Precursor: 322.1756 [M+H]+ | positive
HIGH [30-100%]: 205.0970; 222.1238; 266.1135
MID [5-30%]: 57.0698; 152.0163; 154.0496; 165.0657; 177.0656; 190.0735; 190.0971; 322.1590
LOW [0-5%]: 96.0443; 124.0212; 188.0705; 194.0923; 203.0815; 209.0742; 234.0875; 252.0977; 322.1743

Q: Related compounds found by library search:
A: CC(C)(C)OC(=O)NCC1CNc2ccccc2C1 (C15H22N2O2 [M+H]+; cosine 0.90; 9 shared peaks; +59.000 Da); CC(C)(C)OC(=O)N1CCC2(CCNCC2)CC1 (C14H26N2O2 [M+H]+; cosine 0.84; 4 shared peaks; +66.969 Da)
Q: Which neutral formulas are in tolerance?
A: C11H24ClN7O2 (+1.0 ppm), C10H24N7O3P (+1.6 ppm), C16H23N3O4 (-1.7 ppm), C9H23N9O2S (-3.8 ppm), C15H26F2NO2P (+4.4 ppm); 12 CHNOPSFCl formulas within 5 ppm
Q: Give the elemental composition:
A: C16H23N3O4
Q: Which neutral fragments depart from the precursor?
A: C4H8 (butene) to 266.1135; C5H8O2 (a Boc group, as isobutene + CO2) to 222.1238
Q: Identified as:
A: methyl 6-(3-{[(tert-butoxy)carbonyl]amino}pyrrolidin-1-yl)pyridine-3-carboxylate
Q: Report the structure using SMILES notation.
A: COC(=O)c1ccc(N2CCC(NC(=O)OC(C)(C)C)C2)nc1
Q: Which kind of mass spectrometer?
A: Orbitrap ID-X
Q: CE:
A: stepped or merged NCE 15/20/30/60
